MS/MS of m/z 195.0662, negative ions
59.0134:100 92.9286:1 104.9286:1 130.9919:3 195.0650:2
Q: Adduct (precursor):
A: [M-H]-
Q: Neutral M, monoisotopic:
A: 196.0736
Q: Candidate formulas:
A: C10H12O4 (-0.4 ppm), C8H14F2OS (+0.7 ppm), C5H13ClN4O2 (+3.9 ppm)
Q: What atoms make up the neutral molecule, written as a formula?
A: C10H12O4
Q: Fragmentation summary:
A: 59.0134 C2H3O2-
Q: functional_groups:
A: ester, phenol, benzene ring
Q: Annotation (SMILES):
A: CC(=O)OCCc1ccc(O)c(O)c1
Q: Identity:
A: Hydroxytyrosol Acetate
Q: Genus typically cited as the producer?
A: Olea
Q: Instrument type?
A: Orbitrap ID-X
Q: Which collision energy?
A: 15% (normalized)
